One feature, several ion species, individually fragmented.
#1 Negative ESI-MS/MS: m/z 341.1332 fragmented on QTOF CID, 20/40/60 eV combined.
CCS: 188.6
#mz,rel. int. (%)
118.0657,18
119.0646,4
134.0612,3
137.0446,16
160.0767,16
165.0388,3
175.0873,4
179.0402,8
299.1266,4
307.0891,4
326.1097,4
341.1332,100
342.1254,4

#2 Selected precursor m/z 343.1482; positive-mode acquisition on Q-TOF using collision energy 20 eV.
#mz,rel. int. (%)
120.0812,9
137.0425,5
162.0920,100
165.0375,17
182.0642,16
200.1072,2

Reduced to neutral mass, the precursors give 342.1405 from 341.1332 as [M-H]-, 342.1409 from 343.1482 as [M+H]+.
1. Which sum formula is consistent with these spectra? C19H22N2O2S
2. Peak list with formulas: from the [M+H]+ precursor, 182.0642 C9H12NOS+, 165.0375 C9H9OS+, 162.0920 C10H12NO+, 137.0425 C8H9S+, 120.0812 C8H10N+
3. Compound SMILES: CC(=O)Nc1cccc(C(C)NC(=O)C2CC2c2ccc(C)s2)c1
